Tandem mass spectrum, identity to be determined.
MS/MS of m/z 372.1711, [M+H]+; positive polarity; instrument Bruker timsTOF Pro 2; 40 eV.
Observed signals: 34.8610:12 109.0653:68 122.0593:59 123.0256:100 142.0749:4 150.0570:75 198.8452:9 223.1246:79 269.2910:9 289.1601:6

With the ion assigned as [M+H]+, the free molecule has mass 372.1711 - 1.0073 = 371.1638.
Of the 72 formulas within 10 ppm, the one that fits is C20H22FN3O3 (-1.9 ppm, RDBE 11).
Explaining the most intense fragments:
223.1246 C12H16FN2O+, loss of C8H7NO2
123.0256 C7H4FO+, loss of C13H19N3O2
122.0593 C7H8NO+, loss of C13H15FN2O2
Rough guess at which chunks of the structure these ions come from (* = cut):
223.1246 *N1CCCN(C(=O)c2ccccc2F)CC1
123.0256 *C(=O)c1ccccc1F
122.0593 *c1cc(CC)c[nH]c1=O
Assigned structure O=c1[nH]cc(CC)cc1C(=O)N1CCCN(C(=O)c2ccccc2F)CC1; molecular formula C20H22FN3O3.
